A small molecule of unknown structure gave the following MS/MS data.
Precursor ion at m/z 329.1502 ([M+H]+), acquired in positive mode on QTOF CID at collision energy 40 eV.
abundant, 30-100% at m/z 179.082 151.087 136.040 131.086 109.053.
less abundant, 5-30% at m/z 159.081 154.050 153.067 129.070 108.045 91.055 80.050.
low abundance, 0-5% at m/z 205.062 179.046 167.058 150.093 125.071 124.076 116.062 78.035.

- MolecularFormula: C18H20N2O4
- Substance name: 2-benzyl-3-[(1-methyl-2-oxo-1,2-dihydropyridin-4-yl)formamido]butanoic acid
- Give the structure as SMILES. CC(NC(=O)c1ccn(C)c(=O)c1)C(Cc1ccccc1)C(=O)O
